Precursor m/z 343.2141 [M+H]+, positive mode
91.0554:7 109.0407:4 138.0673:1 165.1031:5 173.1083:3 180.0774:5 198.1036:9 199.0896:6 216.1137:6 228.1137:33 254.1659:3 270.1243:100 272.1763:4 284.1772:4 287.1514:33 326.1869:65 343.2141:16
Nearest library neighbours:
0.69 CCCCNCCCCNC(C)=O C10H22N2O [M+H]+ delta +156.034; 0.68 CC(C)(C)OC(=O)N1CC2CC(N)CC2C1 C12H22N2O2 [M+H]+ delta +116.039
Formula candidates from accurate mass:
C14H29F3N4S (+0.9 ppm), C19H26N4O2 (+3.6 ppm), C14H32FN2O4P (-4.5 ppm), C9H24F2N10O2 (+4.8 ppm); 31 CHNOPSFCl formulas within 10 ppm
Give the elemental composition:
C19H26N4O2
Which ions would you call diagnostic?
91.0554 = benzyl/tropylium
double_bond_equivalents:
9
Write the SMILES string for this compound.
Cc1cc(C(=O)N(CCC(N)=O)Cc2ccccc2)nn1C(C)(C)C
Instrument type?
Bruker timsTOF Pro 2
Collision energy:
20 eV
CCS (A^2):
184.5
